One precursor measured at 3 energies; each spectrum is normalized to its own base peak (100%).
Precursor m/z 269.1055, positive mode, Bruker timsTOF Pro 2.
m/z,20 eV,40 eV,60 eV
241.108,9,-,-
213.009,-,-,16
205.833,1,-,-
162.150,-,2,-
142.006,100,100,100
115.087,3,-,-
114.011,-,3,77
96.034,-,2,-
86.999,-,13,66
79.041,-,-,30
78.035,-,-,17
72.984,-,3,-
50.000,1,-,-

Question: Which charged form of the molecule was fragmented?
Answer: [M+H-NH3]+
Question: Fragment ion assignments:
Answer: 142.006 C6H5ClNO+; 114.011 C5H5ClN+; 79.041 C5H5N+; 78.035 C5H4N+
Question: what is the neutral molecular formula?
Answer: C13H20ClN3O2
Question: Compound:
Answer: 2-[(4-chloro-1-methyl-1H-pyrrol-2-yl)formamido]-2-ethyl-3-methylbutanamide
Question: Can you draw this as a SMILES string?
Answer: CCC(NC(=O)c1cc(Cl)cn1C)(C(N)=O)C(C)C
